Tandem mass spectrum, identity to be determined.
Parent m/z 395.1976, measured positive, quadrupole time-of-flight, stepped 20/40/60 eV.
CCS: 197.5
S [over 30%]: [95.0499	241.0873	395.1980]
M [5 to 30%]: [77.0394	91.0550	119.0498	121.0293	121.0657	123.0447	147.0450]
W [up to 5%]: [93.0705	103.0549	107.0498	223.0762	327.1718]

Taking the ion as [M+H]+, the neutral mass is 395.1976 - 1.0073 = 394.1903 Da.
Candidate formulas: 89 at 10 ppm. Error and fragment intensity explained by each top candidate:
C16H26N8O2S +1.0 ppm, 99%
C14H28FN6O4P +2.4 ppm, 100%
C23H26N2O4 +2.7 ppm, 100%
C13H24F2N8O4 +3.7 ppm, 97%
Coverage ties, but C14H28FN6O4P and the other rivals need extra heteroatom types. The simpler C23H26N2O4 is right (+2.7 ppm; RDBE 12).
Explaining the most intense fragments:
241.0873 C15H13O3+, loss of C8H14N2O
123.0447 C7H7O2+, loss of C16H20N2O2
121.0293 C7H5O2+, loss of C16H22N2O2
119.0498 C8H7O+, loss of C15H20N2O3
95.0499 C6H7O+, loss of C17H20N2O3
91.0550 C7H7+, loss of C16H20N2O4
77.0394 C6H5+, loss of C17H22N2O4; phenyl
We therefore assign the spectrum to O=C(c1ccccc1OCCOc1ccccc1)N1CCN(C(=O)C2CC2)CC1, a compound of formula C23H26N2O4.
